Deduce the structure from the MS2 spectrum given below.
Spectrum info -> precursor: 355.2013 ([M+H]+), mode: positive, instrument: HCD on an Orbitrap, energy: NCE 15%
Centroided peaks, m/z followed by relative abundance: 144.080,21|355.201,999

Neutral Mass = 354.1943
Precursor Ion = C21H27N2O3+
Formula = C21H26N2O3
Rdbe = 10
Class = Alkaloids and derivatives > Yohimbine alkaloids
Np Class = Alkaloids / Tryptophan alkaloids
Groups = ester, alcohol, methoxy, tertiary amine, benzene ring, indole, piperidine
Smiles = COC(=O)C1C(O)CCC2CN3CCc4c([nH]c5ccccc45)C3CC21
Main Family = Apocynaceae
